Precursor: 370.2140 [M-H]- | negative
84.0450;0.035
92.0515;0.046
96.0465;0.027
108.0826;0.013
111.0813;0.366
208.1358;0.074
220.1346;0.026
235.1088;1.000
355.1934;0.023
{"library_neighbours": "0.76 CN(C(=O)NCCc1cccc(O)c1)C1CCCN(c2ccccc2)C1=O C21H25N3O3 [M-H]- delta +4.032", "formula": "C21H29N3O3", "fragments": "235.1088 C12H15N2O3-; 208.1358 C12H18NO2-; 111.0813 C7H11O-; 92.0515 C6H6N-; 84.0450 C4H6NO-", "smiles": "C=C(C)C1OCCC1CNC(=O)N(C)C1CCCN(c2ccccc2)C1=O", "name": "1-methyl-1-(2-oxo-1-phenylpiperidin-3-yl)-3-{[2-(prop-1-en-2-yl)oxolan-3-yl]methyl}urea", "instrument": "Bruker timsTOF Pro 2", "collision_energy": "40 eV", "ccs": "193.1"}
